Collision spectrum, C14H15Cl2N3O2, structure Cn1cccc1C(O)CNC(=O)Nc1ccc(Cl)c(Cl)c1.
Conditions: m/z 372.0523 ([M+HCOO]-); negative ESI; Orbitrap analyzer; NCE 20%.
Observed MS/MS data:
strong (>30%): 165.0660
medium (5-30%): 159.9718 326.0458
